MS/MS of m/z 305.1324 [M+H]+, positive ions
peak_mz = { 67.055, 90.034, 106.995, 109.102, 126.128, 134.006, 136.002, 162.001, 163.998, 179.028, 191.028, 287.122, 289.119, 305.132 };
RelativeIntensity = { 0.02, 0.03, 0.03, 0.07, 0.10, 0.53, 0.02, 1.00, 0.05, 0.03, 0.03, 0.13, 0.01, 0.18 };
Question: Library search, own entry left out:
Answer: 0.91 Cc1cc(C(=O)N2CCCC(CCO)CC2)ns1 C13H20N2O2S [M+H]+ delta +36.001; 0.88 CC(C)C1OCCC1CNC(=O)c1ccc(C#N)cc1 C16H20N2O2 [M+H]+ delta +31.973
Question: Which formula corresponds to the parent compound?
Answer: C16H20N2O2S
Question: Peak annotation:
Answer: 287.122 C16H19N2OS+, 162.001 C8H4NOS+, 134.006 C7H4NS+, 126.128 C8H16N+, 109.102 C8H13+
Question: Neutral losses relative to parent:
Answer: H2O (water) to 287.122
Question: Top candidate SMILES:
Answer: CCCC1(CO)CCCN1C(=O)c1ccc2ncsc2c1
Question: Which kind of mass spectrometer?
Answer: Bruker timsTOF Pro 2
Question: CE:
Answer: 20/40/60 eV combined
Question: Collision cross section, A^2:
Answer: 172.9
